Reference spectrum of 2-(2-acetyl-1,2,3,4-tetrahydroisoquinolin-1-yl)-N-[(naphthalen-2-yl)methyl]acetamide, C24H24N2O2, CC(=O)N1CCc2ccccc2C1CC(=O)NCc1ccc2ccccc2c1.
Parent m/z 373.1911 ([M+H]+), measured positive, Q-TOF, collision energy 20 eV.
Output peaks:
#,m/z,norm. int.,assignment
1,174.092,999,C11H12NO+
2,216.103,459,C13H14NO2+
3,132.082,191,C9H10N+
4,141.071,88,C11H9+
5,373.191,69,C24H25N2O2+
6,200.107,41,C13H14NO+
CCS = 196.0
